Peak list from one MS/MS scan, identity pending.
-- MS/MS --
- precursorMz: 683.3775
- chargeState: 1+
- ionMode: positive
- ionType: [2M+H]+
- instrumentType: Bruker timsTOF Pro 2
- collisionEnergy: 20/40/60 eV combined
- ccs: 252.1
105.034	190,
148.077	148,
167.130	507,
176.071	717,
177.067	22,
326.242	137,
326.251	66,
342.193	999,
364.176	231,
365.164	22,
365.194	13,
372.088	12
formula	C18H23N5O2
rdbe	10
smiles	CN(CC(=O)N1CCC(c2nncn2C)CC1)C(=O)c1ccccc1
